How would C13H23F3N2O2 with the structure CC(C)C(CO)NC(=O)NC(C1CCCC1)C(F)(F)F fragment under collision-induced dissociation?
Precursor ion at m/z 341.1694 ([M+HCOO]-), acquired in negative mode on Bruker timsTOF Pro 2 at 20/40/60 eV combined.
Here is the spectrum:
- above 30% of base peak: 128.072 / 275.159 / 295.165
- 5-30%: 255.151
